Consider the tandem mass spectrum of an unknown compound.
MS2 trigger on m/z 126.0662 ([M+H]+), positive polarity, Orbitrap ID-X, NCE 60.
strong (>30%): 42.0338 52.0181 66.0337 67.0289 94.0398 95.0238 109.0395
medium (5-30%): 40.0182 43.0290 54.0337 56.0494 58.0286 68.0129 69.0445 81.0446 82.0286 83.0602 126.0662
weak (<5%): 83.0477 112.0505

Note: [M+H]+ assumed; M = 126.0662 - 1.0073 = 125.0589 Da.
C5H7N3O (+0.1 ppm, RDBE 4) is the single formula within the 5 ppm limit.
Candidate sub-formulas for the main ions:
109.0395 C5H5N2O+, loss of ammonia (H3N)
95.0238 C4H3N2O+, loss of CH5N
94.0398 C4H4N3+, loss of methanol (CH4O)
69.0445 C3H5N2+, loss of C2H3NO
67.0289 C3H3N2+, loss of C2H5NO
Taken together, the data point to 2-methoxypyrimidin-4-amine (C5H7N3O; COc1nccc(N)n1).
Classification: Organoheterocyclic compounds > Diazines > Pyrimidines and pyrimidine derivatives
